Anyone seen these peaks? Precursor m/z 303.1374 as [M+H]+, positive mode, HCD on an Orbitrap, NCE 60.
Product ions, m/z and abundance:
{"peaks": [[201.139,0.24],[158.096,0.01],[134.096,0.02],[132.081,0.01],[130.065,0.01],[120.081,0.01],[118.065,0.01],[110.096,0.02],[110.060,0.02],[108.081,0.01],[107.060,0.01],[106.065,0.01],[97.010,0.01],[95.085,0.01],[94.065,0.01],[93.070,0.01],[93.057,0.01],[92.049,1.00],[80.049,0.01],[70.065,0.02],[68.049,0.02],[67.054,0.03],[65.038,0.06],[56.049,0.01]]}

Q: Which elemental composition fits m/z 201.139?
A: C13H17N2+
Q: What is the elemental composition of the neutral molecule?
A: C16H19ClN4
Q: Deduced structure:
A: c1(Cl)cnn(C2CC3CCC(C2)N3Cc2cccnc2)c1
